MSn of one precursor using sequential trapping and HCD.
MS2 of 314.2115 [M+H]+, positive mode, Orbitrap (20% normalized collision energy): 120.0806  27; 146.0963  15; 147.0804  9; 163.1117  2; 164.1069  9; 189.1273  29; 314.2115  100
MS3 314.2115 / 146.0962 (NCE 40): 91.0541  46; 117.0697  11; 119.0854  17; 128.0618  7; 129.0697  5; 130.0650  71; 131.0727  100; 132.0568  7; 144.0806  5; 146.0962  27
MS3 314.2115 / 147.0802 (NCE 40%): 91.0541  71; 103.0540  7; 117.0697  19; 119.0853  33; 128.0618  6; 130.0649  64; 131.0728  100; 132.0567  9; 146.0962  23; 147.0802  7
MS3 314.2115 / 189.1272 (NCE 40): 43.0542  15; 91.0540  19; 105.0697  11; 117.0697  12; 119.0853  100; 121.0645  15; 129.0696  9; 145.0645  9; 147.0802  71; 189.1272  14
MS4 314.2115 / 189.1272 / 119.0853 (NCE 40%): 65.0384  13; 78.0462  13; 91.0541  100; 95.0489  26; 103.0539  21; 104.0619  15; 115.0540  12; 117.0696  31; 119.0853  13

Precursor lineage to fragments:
C20H28NO2+, minus C10H16O2 gives C10H12N+
C20H28NO2+, minus C10H17NO gives C10H11O+
C20H28NO2+, minus C7H11NO gives C13H17O+, minus C4H6O gives C9H11+
{"formula": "C20H27NO2", "smiles": "Cc1ccc(NCC(O)COc2cc(C)ccc2C(C)C)cc1", "name": "1-(2-isopropyl-5-methylphenoxy)-3-(4-toluidino)-2-propanol"}
